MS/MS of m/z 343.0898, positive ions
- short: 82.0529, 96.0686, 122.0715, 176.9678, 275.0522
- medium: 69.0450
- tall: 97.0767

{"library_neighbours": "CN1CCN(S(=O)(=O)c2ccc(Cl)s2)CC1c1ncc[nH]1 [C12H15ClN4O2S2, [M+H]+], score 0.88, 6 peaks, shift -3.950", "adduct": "[M+H]+", "formula": "C13H18N4O3S2", "precursor_ion": "C13H19N4O3S2+", "fragments": "97.0767 C5H9N2+; 82.0529 C4H6N2+; 69.0450 C3H5N2+", "name": "2-(1H-imidazol-2-yl)-4-[(3-methoxythiophen-2-yl)sulfonyl]-1-methylpiperazine", "smiles": "COc1ccsc1S(=O)(=O)N1CCN(C)C(c2ncc[nH]2)C1", "instrument": "Bruker timsTOF Pro 2", "collision_energy": "40 eV", "ccs": "171.2"}
